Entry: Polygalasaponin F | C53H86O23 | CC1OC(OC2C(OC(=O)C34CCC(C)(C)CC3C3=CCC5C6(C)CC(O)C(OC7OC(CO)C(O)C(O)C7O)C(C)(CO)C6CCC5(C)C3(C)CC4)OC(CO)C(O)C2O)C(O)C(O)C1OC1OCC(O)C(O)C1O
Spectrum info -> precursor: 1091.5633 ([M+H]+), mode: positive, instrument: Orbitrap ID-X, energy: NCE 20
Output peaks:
major [> 30 %]: 453.3359	471.3462
moderate [5–30 %]: 129.0539 [C6H9O3+]	147.0645 [C6H11O4+]	273.0965 [C12H17O7+]	309.1177 [C12H21O9+]	407.3310	435.3254
